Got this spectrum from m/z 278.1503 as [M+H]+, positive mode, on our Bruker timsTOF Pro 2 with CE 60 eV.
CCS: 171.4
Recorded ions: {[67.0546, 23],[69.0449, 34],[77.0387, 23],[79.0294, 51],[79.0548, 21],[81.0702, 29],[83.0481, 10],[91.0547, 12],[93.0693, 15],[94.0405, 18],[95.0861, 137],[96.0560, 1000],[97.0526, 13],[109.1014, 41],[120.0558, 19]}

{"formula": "C14H19N3O3", "smiles": "O=C(O)Cn1ccc(NC(=O)CC2CC3CCC2C3)n1"}
